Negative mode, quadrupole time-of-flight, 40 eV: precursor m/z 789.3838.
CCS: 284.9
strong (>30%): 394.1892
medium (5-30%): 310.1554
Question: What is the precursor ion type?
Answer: [2M-H]-
Question: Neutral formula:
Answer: C21H25N5O3
Question: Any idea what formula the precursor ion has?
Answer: C42H49N10O6-
Question: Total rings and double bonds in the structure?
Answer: 12
Question: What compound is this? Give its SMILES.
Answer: Cc1nc(C2(NC(=O)c3ccc4c(c3)[nH]c(=O)n4C3CCCC3)CCCC2)no1
